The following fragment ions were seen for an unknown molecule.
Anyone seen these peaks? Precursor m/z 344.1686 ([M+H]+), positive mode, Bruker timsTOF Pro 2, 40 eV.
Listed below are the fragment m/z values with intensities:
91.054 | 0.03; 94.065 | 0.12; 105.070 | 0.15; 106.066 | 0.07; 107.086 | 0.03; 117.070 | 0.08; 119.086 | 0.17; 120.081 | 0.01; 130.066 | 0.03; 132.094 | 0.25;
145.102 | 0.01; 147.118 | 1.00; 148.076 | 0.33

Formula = C20H25NO2S
Smiles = CC(C)(C)c1ccc(CS(=O)CCC(=O)Nc2ccccc2)cc1
